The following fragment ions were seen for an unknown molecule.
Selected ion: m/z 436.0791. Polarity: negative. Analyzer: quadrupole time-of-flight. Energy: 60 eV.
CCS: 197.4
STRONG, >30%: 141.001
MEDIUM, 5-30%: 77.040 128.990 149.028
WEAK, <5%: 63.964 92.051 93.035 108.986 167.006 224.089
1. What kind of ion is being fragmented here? [M-H]-
2. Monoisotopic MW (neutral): 437.0864
3. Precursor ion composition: C21H20ClFNO4S-
4. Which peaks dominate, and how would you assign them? 149.028 C5H9O3S-, 141.001 C6H5O2S-, 77.040 C6H5-
5. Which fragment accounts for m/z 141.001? C6H5O2S-
6. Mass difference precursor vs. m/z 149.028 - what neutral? C16H11ClFNO
7. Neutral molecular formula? C21H21ClFNO4S
8. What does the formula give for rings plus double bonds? 11
9. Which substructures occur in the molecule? amide; benzene ring; aryl fluoride; aryl chloride
10. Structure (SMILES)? O=C(NC1CC1c1ccc(Cl)c(F)c1)C1(S(=O)(=O)c2ccccc2)CCOCC1
